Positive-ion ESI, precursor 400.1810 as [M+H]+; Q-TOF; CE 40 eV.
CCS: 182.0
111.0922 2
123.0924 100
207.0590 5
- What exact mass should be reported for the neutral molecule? 399.1729
- Assigned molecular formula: C20H25N5O2S
- Formula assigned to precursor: C20H26N5O2S+
- Assign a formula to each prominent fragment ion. 207.0590 C10H11N2OS+; 123.0924 C7H11N2+
- Give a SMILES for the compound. Cc1nn(C)c(C)c1CNC(=O)CCn1cnc2sc3c(c2c1=O)CCCC3
